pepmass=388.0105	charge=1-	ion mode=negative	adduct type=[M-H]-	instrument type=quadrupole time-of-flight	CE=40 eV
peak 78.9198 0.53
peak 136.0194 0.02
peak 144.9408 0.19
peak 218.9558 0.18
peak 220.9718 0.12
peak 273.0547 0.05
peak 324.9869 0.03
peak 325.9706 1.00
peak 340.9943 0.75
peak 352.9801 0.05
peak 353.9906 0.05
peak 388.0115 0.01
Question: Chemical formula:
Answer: C17H13BrFN3O2
Question: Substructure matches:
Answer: amide; methoxy; benzene ring; pyrazole; aryl fluoride; aryl bromide
Question: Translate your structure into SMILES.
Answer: COc1ccc(F)c(NC(=O)c2cccc(-n3cc(Br)cn3)c2)c1
